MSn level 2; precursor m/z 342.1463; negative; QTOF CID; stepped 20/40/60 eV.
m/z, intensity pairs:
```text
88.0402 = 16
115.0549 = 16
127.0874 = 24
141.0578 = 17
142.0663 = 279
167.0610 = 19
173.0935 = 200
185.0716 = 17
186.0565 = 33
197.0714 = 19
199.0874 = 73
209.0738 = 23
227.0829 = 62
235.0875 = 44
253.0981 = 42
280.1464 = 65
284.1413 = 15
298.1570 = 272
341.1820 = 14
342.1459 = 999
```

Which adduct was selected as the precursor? [M-H]-
Top-ranked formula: C18H21N3O4
What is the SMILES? CN(CC(=O)O)C1CN(C(=O)c2ccc(-c3ccccc3)[nH]2)CC1O
Structure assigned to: 2-{[(4R)-4-hydroxy-1-(5-phenyl-1H-pyrrole-2-carbonyl)pyrrolidin-3-yl](methyl)amino}acetic acid
